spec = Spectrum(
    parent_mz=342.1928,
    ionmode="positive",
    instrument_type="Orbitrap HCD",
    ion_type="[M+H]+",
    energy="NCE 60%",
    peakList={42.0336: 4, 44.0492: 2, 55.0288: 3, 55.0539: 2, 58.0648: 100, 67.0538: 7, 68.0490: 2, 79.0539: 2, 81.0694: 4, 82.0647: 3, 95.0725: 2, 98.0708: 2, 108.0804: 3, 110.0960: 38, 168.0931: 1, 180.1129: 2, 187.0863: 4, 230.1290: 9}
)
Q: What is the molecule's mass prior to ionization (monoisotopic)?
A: 341.1852
Q: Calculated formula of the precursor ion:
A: C18H24N5O2+
Q: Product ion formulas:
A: 230.1290 C13H16N3O+, 110.0960 C7H12N+, 58.0648 C3H8N+
Q: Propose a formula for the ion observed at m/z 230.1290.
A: C13H16N3O+
Q: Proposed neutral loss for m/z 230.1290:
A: C5H8N2O
Q: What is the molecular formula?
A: C18H23N5O2
Q: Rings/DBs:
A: 10
Q: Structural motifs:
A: tertiary amine, nitrile, pyridine, piperidine
Q: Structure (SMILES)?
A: C1CCN(Cc2nc(C(C)C)no2)CC1COc1cc(C#N)ccn1
